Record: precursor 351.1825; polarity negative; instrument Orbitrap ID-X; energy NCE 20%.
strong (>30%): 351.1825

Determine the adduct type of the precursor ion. [M-H]-. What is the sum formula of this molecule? C20H24N4O2. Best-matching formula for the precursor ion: C20H23N4O2-.
